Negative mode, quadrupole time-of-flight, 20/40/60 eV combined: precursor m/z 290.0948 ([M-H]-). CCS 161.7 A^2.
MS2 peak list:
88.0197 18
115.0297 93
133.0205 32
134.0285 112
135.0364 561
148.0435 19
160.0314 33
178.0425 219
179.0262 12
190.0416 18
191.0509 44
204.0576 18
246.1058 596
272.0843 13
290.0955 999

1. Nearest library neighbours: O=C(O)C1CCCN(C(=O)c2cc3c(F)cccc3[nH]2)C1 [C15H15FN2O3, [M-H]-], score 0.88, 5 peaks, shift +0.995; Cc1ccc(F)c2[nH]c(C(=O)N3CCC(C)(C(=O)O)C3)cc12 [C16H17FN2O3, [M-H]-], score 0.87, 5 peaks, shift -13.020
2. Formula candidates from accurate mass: C14H14FN3O3 (+0.5 ppm), C11H19Cl2N5 (+1.1 ppm), C7H20ClFN5O2P (-2.2 ppm); 37 CHNOPSFCl formulas within 10 ppm
3. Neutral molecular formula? C14H14FN3O3
4. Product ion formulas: 246.1058 C13H13FN3O-, 178.0425 C8H5FN3O-, 135.0364 C7H4FN2-, 134.0285 C7H3FN2-, 115.0297 C7H3N2-
5. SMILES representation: O=C(O)C1CCCN(C(=O)c2cc(F)cc3[nH]cnc23)C1
6. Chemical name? 1-(6-fluoro-1H-1,3-benzodiazole-4-carbonyl)piperidine-3-carboxylic acid
